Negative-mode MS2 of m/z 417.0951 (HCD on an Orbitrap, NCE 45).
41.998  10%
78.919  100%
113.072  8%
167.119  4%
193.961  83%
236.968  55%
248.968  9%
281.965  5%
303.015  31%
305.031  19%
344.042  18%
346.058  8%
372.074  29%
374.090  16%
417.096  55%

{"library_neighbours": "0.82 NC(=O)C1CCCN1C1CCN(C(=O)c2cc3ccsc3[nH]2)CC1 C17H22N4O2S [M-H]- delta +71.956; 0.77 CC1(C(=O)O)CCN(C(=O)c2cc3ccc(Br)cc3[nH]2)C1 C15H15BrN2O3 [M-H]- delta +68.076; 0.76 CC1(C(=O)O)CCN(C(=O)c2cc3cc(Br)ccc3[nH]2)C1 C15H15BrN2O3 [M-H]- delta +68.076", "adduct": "[M-H]-", "neutral_mass": "418.1004", "formula": "C19H23BrN4O2", "fragments": "372.074 C18H19BrN3O-; 303.015 C14H12BrN2O-; 236.968 C9H6BrN2O-; 193.961 C8H5BrN-; 78.919 Br-", "smiles": "NC(=O)C1CCCN1C1CCN(C(=O)c2cc3c(Br)cccc3[nH]2)CC1", "name": "1-[1-(4-bromo-1H-indole-2-carbonyl)piperidin-4-yl]pyrrolidine-2-carboxamide"}
